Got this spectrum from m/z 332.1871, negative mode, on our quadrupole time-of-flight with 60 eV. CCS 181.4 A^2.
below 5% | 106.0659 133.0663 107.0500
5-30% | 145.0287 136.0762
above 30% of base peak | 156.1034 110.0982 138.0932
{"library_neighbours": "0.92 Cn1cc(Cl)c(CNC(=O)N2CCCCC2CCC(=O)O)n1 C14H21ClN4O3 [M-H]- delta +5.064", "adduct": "[M-H]-", "neutral_mass": "333.1940", "candidate_formulas": "C19H27NO4 (+1.1 ppm), C17H32FNS2 (-4.9 ppm), C20H28FNS (+5.2 ppm); 21 CHNOPSFCl formulas within 10 ppm", "formula": "C19H27NO4", "fragments": "156.1034 C8H14NO2-; 138.0932 C8H12NO-; 136.0762 C8H10NO-; 110.0982 C7H12N-", "smiles": "c1(OC)cccc(C(C)CC(=O)N2CCCCC2CCC(=O)O)c1"}
